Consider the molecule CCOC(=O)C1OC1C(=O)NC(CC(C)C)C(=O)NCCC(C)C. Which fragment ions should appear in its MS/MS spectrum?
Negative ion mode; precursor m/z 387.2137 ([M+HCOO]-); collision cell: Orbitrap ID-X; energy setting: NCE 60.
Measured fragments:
41.003  133 [C2HO-], 41.998  589 [CNO-], 44.998  999 [CHO2-], 66.034  161, 68.998  290 [C3HO2-], 82.066  586 [C5H8N-], 111.020  529, 114.092  62 [C6H12NO-], 126.092  100 [C7H12NO-], 138.092  91 [C8H12NO-], 140.071  71 [C7H10NO2-], 141.103  72 [C7H13N2O-], 168.090  582 [C8H12N2O2-], 169.098  266 [C8H13N2O2-], 182.106  205 [C9H14N2O2-], 183.114  77 [C9H15N2O2-]
